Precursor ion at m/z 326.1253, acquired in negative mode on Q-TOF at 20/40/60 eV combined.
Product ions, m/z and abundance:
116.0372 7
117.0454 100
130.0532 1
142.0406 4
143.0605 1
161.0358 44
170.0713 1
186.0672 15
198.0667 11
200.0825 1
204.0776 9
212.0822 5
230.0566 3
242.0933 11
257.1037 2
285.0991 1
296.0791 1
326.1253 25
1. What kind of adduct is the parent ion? [M-H]-
2. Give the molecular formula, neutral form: C16H17N5O3
3. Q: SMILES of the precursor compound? n1oc(C2C(C)OCCN2C(=O)c2cc3cnccc3[nH]2)nc1C
4. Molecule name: (2R,3S)-2-methyl-3-(3-methyl-1,2,4-oxadiazol-5-yl)-4-{1H-pyrrolo[3,2-c]pyridine-2-carbonyl}morpholine
